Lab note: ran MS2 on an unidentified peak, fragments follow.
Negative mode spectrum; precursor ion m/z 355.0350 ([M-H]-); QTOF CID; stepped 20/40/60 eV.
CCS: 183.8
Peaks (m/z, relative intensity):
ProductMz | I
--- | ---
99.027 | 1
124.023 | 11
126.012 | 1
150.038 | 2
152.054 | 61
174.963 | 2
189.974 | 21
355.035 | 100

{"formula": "C15H17ClN2O2S2", "smiles": "O=S(=O)(NCCc1nc2c(s1)CCCC2)c1cccc(Cl)c1"}
